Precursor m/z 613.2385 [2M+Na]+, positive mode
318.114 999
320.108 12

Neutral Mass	295.1242
Formula	C15H21NO3S
Fragments	318.114 C15H21NNaO3S+
Rdbe	6
Instrument	Bruker timsTOF Pro 2
Collision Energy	stepped 20/40/60 eV
Ccs	251.2
